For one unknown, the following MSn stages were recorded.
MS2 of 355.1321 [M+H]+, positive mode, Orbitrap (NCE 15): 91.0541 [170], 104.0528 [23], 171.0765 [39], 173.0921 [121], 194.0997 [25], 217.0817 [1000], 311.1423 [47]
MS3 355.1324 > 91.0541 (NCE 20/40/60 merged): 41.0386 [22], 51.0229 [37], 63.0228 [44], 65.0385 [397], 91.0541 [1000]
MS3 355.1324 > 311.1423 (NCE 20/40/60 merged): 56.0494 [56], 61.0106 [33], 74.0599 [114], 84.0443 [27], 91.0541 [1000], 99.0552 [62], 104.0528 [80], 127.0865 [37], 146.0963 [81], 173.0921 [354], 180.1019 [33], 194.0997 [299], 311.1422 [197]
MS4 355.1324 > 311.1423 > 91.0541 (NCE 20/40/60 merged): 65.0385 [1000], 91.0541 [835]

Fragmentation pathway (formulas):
C16H23N2O5S+ -(C9H16N2O5S)-> C7H7+
C16H23N2O5S+ -(CO2)-> C15H23N2O3S+ -(C8H16N2O3S)-> C7H7+
{"formula": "C16H22N2O5S", "smiles": "CSCCC(NC(=O)OCc1ccccc1)C(=O)NC(C)C(=O)O"}
